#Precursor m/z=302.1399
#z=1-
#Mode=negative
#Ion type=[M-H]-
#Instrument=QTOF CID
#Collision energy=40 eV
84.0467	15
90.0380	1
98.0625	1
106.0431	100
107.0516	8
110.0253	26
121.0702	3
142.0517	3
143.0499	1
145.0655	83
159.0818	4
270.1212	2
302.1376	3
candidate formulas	C8H23FN5O4P (0.0 ppm), C17H21NO4 (+0.4 ppm), C10H18F5N5 (-3.5 ppm), C8H20F3N7S (+6.2 ppm), C11H23F2NO6 (-7.1 ppm); 23 CHNOPSFCl formulas within 10 ppm
formula	C17H21NO4
fragments	145.0655 C10H9O-; 110.0253 C5H4NO2-; 106.0431 C7H6O-
smiles	COc1ccccc1CC1CCCN1C(=O)C1CC1C(=O)O
